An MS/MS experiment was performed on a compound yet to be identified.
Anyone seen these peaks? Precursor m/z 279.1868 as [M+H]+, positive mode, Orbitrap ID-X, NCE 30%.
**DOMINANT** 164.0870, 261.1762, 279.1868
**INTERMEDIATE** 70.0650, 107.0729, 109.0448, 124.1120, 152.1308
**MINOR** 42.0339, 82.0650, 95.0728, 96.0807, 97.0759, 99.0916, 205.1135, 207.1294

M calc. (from [M+H]+): 279.1868 - 1.0073 = 278.1795 Da
Candidates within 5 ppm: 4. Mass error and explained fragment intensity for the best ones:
C16H23FN2O +0.3 ppm, 100%
C18H27Cl -2.2 ppm, 0%
C13H24F2N2O2 -3.8 ppm, 33%
C19H22N2 +4.4 ppm, 36%
Evidence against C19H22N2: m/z 261.1762 is matched only by C16H22FN2+ from C16H23FN2O.
Chosen: C16H23FN2O. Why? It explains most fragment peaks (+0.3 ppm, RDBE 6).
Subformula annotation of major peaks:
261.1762 C16H22FN2+, loss of water (H2O)
164.0870 C10H11FN+, loss of C6H13NO
152.1308 C9H16N2+, loss of C7H8FO
124.1120 C8H14N+, loss of C8H10FNO
109.0448 C7H6F+, loss of C9H18N2O; fluorobenzyl
107.0729 C7H9N+, loss of C9H15FNO
70.0650 C4H8N+, loss of C12H16FNO
Verdict: OC(CN1CCN(Cc2ccccc2F)CC1)C1CC1 (formula C16H23FN2O).
